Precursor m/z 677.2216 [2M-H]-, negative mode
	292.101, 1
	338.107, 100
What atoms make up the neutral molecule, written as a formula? C16H21NO5S
Write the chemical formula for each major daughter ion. 338.107 C16H20NO5S-
IHD? 7
Proposed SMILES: O=C(O)C(O)C1CCN(S(=O)(=O)c2ccc3c(c2)CCC3)CC1
Instrument: Bruker timsTOF Pro 2
Energy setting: 40 eV
Collision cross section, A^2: 237.6
